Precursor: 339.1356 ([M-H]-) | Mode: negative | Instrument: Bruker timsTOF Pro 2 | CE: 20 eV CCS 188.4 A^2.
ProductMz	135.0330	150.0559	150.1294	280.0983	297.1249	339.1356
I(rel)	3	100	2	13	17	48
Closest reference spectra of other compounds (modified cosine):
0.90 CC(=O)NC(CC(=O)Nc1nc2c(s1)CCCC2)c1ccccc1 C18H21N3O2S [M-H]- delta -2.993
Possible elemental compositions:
C19H20N2O4 (+1.7 ppm), C14H21ClN6O2 (+4.2 ppm), C12H17FN8O3 (+6.2 ppm); 60 CHNOPSFCl formulas within 10 ppm
What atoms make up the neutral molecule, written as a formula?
C19H20N2O4
Main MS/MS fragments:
297.1249 C17H17N2O3-, 280.0983 C17H14NO3-, 150.0559 C8H8NO2-
Structure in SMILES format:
COC(=O)c1ccc(NC(=O)CC(NC(C)=O)c2ccccc2)cc1
